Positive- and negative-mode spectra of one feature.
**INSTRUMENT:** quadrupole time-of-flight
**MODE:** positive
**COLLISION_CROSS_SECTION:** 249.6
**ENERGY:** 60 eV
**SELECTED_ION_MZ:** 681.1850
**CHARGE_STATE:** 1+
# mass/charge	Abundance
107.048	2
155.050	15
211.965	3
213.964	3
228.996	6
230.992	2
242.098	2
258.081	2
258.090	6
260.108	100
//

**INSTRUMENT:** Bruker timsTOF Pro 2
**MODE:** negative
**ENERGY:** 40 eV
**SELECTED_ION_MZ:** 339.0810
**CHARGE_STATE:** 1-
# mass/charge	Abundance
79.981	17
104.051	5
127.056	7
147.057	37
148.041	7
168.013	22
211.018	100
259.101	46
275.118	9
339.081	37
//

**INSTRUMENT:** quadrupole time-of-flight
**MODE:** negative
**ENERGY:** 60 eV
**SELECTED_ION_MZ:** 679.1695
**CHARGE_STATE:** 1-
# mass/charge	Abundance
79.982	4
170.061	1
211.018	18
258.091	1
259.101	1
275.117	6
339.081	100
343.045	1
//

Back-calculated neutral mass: 340.0889 from 681.1850 as [2M+H]+, 340.0883 from 339.0810 as [M-H]-, 340.0884 from 679.1695 as [2M-H]-.
Formula: C18H16N2O3S
Fragments: from the [2M-H]- precursor, 339.081 C18H15N2O3S-; 211.018 C8H7N2O3S-; 79.982 H2NO2S-
Smiles: Cc1ccc(NC(=O)c2ccc3ccccc3c2)cc1S(N)(=O)=O
